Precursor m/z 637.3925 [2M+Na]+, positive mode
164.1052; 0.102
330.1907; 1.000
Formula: C15H25N5O2
Fragments: 330.1907 C15H25N5NaO2+, 164.1052 C8H15NNaO+
Name: N-[(2-ethyl-5-methyl-2H-1,2,3-triazol-4-yl)methyl]-2-(oxolan-2-yl)pyrrolidine-1-carboxamide
Smiles: CCn1nc(C)c(CNC(=O)N2CCCC2C2CCCO2)n1
Instrument: Bruker timsTOF Pro 2
Collision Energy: 60 eV
Ccs: 249.4
